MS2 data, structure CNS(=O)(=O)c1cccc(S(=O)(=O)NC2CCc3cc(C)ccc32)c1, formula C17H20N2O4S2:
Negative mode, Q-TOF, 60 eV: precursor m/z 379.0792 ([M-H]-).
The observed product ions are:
Peak m/z	rel. int.
93.997	100
155.005	64
63.963	39
121.077	37
91.043	29
79.981	26
185.039	26
169.022	25
64.971	24
105.057	21
183.023	16
141.003	13
CCS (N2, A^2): 186.4
